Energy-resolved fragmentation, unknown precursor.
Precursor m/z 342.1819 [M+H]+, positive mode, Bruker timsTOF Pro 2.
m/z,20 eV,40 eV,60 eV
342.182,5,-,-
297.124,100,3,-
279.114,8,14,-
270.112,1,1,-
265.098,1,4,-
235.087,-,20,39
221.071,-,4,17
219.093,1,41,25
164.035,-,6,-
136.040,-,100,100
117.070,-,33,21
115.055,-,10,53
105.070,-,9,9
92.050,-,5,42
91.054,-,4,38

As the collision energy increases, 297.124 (C17H17N2O3+) gives way to 136.040 (C7H6NO2+) as the dominant ion.
{"fragments": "297.124 C17H17N2O3+; 279.114 C17H15N2O2+; 235.087 C15H11N2O+; 219.093 C15H11N2+; 136.040 C7H6NO2+; 117.070 C9H9+; 115.055 C9H7+; 92.050 C6H6N+", "formula": "C19H23N3O3", "smiles": "COC(=O)c1cccc(C(=O)NCC(c2ccc(C)cc2)N(C)C)n1"}
